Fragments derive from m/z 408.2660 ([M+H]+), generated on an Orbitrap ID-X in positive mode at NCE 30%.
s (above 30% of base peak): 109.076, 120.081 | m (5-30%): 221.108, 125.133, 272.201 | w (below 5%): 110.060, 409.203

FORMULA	C25H33N3O2
SMILES	CC(C)C1CCC(C(=O)NC(Cc2ccccc2)C(=O)NCc2ccccn2)CC1
